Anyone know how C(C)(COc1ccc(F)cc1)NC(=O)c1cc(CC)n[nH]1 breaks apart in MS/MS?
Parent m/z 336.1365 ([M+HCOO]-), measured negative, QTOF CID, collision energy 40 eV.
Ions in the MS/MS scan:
data:
  91.0188: 4  # C6H3O-
  111.0246: 100  # C6H4FO-
  120.0555: 2  # C6H6N3-
  178.0987: 15  # C9H12N3O-
Ion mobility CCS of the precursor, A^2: 272.2
